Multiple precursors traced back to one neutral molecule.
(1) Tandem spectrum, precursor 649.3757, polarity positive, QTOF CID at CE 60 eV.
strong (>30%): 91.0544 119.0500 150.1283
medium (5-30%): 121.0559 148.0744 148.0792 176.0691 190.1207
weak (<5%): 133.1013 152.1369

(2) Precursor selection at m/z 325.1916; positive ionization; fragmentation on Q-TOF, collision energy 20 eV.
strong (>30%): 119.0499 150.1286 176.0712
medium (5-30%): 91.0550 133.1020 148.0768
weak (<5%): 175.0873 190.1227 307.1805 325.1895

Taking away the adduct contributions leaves 324.1842 from 649.3757 as [2M+H]+, 324.1843 from 325.1916 as [M+H]+.
- What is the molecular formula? C20H24N2O2
- Annotated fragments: from the [2M+H]+ precursor, 176.0691 C10H10NO2+; 150.1283 C10H16N+; 148.0744 C9H10NO+; 119.0500 C8H7O+; 91.0544 C7H7+
- Structure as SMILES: C(Cc1ccccc1)C(C)NC(=O)CNC(=O)c1cccc(C)c1
- Chemical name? 2-[(3-methylphenyl)formamido]-N-(4-phenylbutan-2-yl)acetamide
